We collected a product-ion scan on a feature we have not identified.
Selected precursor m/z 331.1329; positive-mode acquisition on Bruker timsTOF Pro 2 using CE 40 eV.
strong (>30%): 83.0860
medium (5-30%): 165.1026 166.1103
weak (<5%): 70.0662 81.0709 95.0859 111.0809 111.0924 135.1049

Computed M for [M+H]+: 331.1329 - 1.0073 = 330.1256
formula_candidates=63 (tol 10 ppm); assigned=C14H22N2O5S; error=+2.1 ppm; rdbe=5
Subformula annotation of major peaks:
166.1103 C9H14N2O+, loss of C5H9O4S
165.1026 C9H13N2O+, loss of C5H10O4S
83.0860 C6H11+, loss of C8H12N2O5S
Here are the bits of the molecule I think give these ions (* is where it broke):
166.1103 *Cc1noc(C2CCCCC2)n1
165.1026 *Cc1noc(C2CCCCC2)n1
83.0860 *C1CCCCC1
Structure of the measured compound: 2-[(5-cyclohexyl-1,2,4-oxadiazol-3-yl)methanesulfonyl]pentanoic acid, C14H22N2O5S, C1(c2nc(CS(=O)(=O)C(CCC)C(=O)O)no2)CCCCC1.
